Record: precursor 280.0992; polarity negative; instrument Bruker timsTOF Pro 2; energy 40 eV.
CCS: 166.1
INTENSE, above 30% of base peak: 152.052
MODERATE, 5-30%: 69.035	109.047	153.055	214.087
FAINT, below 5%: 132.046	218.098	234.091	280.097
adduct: [M-H]-
fragments: 214.087 C13H12NO2-, 152.052 C8H7FNO-, 109.047 C7H6F-, 69.035 C4H5O-
formula: C14H16FNO4
groups: carboxylic acid, amide, alcohol, benzene ring, piperidine, aryl fluoride
smiles: Cc1cc(F)ccc1C(=O)N1CCC(O)(C(=O)O)CC1
